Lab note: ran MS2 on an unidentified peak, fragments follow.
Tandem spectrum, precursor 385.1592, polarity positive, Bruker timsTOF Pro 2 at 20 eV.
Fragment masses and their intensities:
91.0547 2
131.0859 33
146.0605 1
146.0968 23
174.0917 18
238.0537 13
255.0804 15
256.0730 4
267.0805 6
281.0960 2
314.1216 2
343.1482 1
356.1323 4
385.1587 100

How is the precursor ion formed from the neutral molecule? [M+H]+. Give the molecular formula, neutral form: C21H24N2O3S. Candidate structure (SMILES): CC(=O)N1CCCc2ccc(S(=O)(=O)N3Cc4ccccc4CC3C)cc21.
